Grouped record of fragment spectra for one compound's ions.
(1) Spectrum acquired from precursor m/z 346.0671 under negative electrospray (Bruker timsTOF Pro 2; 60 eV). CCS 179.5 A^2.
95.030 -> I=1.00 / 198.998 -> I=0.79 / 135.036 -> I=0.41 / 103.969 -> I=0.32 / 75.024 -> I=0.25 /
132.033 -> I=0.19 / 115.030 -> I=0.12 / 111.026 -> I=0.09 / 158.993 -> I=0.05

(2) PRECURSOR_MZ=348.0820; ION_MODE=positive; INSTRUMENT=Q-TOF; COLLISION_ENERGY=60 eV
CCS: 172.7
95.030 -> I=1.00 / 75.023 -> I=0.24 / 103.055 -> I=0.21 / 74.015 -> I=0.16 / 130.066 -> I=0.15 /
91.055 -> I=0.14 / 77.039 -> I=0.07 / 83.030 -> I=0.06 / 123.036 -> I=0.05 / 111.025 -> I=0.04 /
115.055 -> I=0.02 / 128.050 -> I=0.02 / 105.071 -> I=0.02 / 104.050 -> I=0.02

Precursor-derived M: 347.0744 from 346.0671 as [M-H]-, 347.0747 from 348.0820 as [M+H]+.
FORMULA	C16H14FN3O3S
FRAGMENTS	from the [M-H]- precursor, 158.993 C6H4FO2S-, 95.030 C6H4F-, 75.024 C6H3-
SMILES	O=S(=O)(Nc1nnc(CCc2ccccc2)o1)c1ccccc1F
